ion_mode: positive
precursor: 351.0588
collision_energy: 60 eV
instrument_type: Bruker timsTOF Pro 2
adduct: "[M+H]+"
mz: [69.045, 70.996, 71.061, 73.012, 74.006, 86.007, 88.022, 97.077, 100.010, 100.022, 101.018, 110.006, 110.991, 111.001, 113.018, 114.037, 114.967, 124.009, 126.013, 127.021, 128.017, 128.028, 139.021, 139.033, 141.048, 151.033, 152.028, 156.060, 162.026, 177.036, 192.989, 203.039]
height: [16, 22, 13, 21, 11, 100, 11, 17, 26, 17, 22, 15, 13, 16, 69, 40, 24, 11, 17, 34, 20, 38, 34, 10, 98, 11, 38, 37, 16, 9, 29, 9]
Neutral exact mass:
350.0507
What's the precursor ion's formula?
C14H15N4O3S2+
Major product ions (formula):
141.048 C6H9N2S+, 113.018 C4H5N2S+, 86.007 C3H4NS+
What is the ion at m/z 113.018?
C4H5N2S+
What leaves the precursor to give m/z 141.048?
C8H6N2O3S
Which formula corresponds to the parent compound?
C14H14N4O3S2
double_bond_equivalents:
10
Present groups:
amide; thiophene; thiazole
Putative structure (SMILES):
c1(=O)oc(-c2cccs2)nn1Cc1csc(N(CC)C(C)=O)n1
